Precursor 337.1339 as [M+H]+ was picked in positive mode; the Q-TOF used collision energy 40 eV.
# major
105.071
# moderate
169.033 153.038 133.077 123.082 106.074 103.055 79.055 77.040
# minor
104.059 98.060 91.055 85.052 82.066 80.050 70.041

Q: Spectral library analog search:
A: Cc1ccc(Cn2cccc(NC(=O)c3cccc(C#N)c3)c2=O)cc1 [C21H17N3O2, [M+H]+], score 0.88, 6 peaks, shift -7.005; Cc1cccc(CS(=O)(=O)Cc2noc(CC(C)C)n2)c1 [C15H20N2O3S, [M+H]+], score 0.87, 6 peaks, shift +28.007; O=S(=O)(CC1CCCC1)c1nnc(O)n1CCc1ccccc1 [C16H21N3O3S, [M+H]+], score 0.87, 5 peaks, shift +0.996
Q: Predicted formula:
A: C15H20N4O3S
Q: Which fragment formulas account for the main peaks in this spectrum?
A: 169.033 C8H9O2S+, 105.071 C8H9+, 103.055 C8H7+, 79.055 C6H7+, 77.040 C6H5+
Q: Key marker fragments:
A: 77.040 = phenyl
Q: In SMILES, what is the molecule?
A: CCc1cccc(S(=O)(=O)N2CCC(O)(Cn3ccnn3)C2)c1
